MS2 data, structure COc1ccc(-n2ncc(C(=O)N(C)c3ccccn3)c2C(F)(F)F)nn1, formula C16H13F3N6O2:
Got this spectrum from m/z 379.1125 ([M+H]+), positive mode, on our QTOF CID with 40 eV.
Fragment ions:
78.0342 | 11 = C5H4N+;
135.0560 | 7;
176.0443 | 8;
213.0517 | 7;
223.0442 | 13;
251.0384 | 25 = C10H5F2N4O2+;
271.0447 | 100 = C10H6F3N4O2+;
284.0759 | 76 = C11H9F3N5O+
